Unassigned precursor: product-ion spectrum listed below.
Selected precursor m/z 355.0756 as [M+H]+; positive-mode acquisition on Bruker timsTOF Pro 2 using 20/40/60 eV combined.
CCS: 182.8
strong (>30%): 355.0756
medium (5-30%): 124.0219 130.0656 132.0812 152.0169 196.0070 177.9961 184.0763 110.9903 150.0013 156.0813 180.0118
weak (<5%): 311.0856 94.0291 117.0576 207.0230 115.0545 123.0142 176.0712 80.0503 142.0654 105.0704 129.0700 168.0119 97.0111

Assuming [M+H]+, what neutral mass results? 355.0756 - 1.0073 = 354.0683 Da.
Candidate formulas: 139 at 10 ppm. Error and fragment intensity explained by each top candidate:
C11H14N8O2S2 +0.6 ppm, 86%
C15H15FN2O5S -0.7 ppm, 96%
C10H16ClFN6O3S +1.7 ppm, 89%
C9H16FN6O4PS +2.2 ppm, 100%
C18H14N2O4S +2.5 ppm, 99%
Rather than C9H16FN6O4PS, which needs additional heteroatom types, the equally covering C18H14N2O4S is selected (+2.5 ppm, RDBE 13).
Main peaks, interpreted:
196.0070 C8H6NO3S+, loss of C10H9NO
152.0169 C7H6NOS+, loss of C11H9NO3
132.0812 C9H10N+, loss of C9H5NO4S
130.0656 C9H8N+, loss of C9H7NO4S
124.0219 C6H6NS+, loss of C12H9NO4
The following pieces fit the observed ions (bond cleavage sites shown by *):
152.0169 *c1cnc(-c2ccco2)s1
132.0812 *C1Cc2ccccc2CN1*
130.0656 *C1Cc2ccccc2CN1*
Output: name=2-[2-(furan-2-yl)-1,3-thiazole-5-carbonyl]-1,2,3,4-tetrahydroisoquinoline-3-carboxylic acid; formula=C18H14N2O4S; smiles=O=C(O)C1Cc2ccccc2CN1C(=O)c1cnc(-c2ccco2)s1
